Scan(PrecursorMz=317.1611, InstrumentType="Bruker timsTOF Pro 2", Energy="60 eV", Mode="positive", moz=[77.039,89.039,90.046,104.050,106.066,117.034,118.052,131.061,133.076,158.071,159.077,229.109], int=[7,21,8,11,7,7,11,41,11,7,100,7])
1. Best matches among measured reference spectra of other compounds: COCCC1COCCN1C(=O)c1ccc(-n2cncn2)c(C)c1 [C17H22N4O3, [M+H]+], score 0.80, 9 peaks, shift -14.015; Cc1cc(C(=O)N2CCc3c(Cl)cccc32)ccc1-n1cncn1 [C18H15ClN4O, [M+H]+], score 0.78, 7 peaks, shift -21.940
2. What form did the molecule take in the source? [M+H]+
3. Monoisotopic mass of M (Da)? 316.1535
4. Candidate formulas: C16H20N4O3 (+0.9 ppm), C16H28O2S2 (+2.4 ppm), C14H25N2O4P (-4.3 ppm), C9H17FN10O2 (+5.8 ppm); 37 CHNOPSFCl formulas within 10 ppm
5. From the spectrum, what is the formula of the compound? C16H20N4O3
6. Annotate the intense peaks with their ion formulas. 106.066 C7H8N+; 104.050 C7H6N+; 90.046 C7H6+; 89.039 C7H5+; 77.039 C6H5+
7. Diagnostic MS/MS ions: 77.039 = phenyl
8. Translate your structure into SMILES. CCOC1COCC1NC(=O)c1ccc(-n2cncn2)c(C)c1
